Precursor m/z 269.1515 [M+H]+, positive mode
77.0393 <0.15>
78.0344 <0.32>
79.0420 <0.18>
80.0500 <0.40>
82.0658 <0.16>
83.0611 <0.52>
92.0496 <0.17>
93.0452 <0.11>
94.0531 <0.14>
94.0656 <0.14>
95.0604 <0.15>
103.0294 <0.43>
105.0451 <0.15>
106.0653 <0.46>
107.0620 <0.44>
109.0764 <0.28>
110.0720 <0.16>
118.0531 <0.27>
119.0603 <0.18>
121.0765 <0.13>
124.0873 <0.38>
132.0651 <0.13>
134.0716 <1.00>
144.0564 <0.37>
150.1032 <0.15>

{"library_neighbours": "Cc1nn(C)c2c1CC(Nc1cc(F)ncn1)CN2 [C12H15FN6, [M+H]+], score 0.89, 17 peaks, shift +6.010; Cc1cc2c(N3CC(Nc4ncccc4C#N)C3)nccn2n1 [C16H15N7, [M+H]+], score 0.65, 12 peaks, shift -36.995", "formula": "C14H16N6", "rdbe": "10", "smiles": "Cc1nn(C)c2c1CC(Nc1ncccc1C#N)CN2", "instrument": "Bruker timsTOF Pro 2", "collision_energy": "60 eV", "ccs": "161.2"}
